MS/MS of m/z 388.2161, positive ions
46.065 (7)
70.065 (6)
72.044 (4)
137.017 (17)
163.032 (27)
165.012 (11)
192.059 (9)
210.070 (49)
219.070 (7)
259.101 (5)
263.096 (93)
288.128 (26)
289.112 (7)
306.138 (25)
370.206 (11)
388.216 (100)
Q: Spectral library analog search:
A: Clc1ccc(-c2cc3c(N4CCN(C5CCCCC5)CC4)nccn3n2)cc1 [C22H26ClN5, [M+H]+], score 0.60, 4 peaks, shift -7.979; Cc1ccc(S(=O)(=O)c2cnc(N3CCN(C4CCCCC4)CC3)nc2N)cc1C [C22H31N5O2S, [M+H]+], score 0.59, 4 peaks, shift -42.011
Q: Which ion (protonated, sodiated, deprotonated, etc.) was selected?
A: [M+H]+
Q: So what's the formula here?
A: C20H29N5OS
Q: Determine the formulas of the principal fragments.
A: 288.128 C14H18N5S+; 263.096 C12H15N4OS+; 163.032 C8H7N2S+
Q: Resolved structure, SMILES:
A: Cc1scc2nc(C(=O)N3CCN(C4CCCCC4)CC3)nc(N(C)C)c12
Q: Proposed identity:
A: 2-(4-CYCLOHEXYLPIPERAZINE-1-CARBONYL)-N,N,5-TRIMETHYLTHIENO[3,4-D]PYRIMIDIN-4-AMINE
Q: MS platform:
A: Orbitrap ID-X, MSn scans merged into one pseudo-MS2
Q: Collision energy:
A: stepped or merged NCE 20/40/45/60
